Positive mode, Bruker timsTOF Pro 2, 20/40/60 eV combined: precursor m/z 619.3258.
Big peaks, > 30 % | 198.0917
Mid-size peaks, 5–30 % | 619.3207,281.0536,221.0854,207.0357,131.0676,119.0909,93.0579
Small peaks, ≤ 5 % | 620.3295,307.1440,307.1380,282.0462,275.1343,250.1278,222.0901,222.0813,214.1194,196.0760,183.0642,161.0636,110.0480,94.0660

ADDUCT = [2M+Na]+
FORMULA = C18H22N2O2
FRAGMENTS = 222.0901 C13H13NNaO+, 198.0917 C13H12NO+, 93.0579 C6H7N+
RDBE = 9
SMILES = COc1cccc2c(N3CCOC(C4CCC4)C3)nccc12
